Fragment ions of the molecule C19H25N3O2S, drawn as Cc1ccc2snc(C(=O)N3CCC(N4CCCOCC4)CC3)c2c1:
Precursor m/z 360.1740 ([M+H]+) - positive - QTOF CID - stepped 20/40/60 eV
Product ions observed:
84.0813 24 C5H10N+
102.0919 29 C5H12NO+
104.0499 70
121.0112 43
148.0221 632 C8H6NS+
176.0170 999 C9H6NOS+
178.0128 53
205.0436 104 C10H9N2OS+
259.0907 120 C14H15N2OS+
277.1010 35
360.1749 796 C19H26N3O2S+
CCS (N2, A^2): 183.8
